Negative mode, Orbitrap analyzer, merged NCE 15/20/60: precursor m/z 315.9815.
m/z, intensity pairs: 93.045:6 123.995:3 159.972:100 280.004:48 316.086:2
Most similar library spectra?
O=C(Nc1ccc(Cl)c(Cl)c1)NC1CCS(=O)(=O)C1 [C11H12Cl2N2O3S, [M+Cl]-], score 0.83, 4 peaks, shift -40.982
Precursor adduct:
[M+Cl]-
Neutral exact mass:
281.0123
What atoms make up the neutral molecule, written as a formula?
C12H9Cl2N3O
Main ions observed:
280.004 C12H8Cl2N3O-, 159.972 C6H4Cl2N-, 123.995 C6H3ClN-, 93.045 C5H5N2-
Please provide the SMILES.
c1(Cl)ccc(Cl)cc1NC(=O)Nc1cccnc1
